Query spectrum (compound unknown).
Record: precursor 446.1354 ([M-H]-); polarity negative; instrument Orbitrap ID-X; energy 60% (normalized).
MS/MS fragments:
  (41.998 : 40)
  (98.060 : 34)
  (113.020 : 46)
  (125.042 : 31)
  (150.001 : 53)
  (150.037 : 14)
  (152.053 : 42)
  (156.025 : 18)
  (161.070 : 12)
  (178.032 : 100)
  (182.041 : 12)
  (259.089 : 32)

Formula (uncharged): C22H23F2N3O3S. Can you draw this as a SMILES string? C1C(C(=O)Nc2sc3c(c2C(N)=O)CCCC3)CCCN1C(=O)c1cc(F)cc(F)c1. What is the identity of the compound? N-(3-carbamoyl-4,5,6,7-tetrahydro-1-benzothiophen-2-yl)-1-(3,5-difluorobenzoyl)piperidine-3-carboxamide.
